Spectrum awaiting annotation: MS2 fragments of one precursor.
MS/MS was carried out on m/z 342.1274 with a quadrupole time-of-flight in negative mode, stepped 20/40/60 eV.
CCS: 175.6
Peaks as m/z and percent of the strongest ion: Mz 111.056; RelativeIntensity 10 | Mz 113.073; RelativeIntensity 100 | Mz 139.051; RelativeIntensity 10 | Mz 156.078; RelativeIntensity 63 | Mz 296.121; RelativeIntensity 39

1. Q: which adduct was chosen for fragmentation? [M+HCOO]-
2. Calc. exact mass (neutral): 297.1289
3. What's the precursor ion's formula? C15H18F2N3O4-
4. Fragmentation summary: 296.121 C14H16F2N3O2-; 156.078 C6H10N3O2-; 139.051 C6H7N2O2-; 113.073 C5H9N2O-; 111.056 C5H7N2O-
5. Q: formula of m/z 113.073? C5H9N2O-
6. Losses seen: CH2O2 (formic acid from the adduct) to 296.121
7. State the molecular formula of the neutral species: C14H17F2N3O2
8. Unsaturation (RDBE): 7
9. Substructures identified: amide; urea; benzene ring; aryl fluoride
10. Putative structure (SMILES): O=C(CNC(=O)NCCc1cccc(F)c1F)NC1CC1
11. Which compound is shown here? N-cyclopropyl-2-({[2-(2,3-difluorophenyl)ethyl]carbamoyl}amino)acetamide
